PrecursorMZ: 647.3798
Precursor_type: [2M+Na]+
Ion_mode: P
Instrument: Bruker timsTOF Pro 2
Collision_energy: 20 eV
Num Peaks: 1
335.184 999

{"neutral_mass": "312.1950", "formula": "C18H24N4O", "precursor_ion": "C36H48N8NaO2+", "fragments": "335.184 C18H24N4NaO+"}
